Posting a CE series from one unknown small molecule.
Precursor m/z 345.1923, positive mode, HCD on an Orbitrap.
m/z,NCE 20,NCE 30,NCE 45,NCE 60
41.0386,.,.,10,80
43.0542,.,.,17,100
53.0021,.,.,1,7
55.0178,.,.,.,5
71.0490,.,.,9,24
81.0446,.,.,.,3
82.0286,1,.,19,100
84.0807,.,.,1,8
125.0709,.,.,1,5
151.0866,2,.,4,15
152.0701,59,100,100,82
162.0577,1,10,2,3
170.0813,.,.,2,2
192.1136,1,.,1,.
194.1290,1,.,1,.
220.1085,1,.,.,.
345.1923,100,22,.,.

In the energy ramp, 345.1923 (C18H25N4O3+) starts as the base peak and 82.0286 (C4H4NO+) ends as it.
adduct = [M+H]+
formula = C18H24N4O3
smiles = COc1ccnc(N2CCN(C(=O)c3c(C)noc3C(C)C)CC2)c1
